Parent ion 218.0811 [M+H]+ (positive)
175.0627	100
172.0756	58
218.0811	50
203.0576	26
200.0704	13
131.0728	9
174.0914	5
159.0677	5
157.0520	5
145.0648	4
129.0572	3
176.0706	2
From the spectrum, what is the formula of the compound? C12H11NO3. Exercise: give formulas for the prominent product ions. 203.0576 C11H9NO3+; 200.0704 C12H10NO2+; 175.0627 C10H9NO2+; 174.0914 C11H12NO+; 172.0756 C11H10NO+; 159.0677 C10H9NO+; 157.0520 C10H7NO+; 131.0728 C9H9N+. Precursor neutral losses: CH3 (a methyl radical) to 203.0576; H2O (water) to 200.0704; CO2 (carbon dioxide) to 174.0914; CH2O2 (formic acid (or H2O + CO)) to 172.0756. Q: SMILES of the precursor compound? COc1ccc2cc(C(=O)O)c(C)nc2c1. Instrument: Orbitrap ID-X. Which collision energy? 45% (normalized).
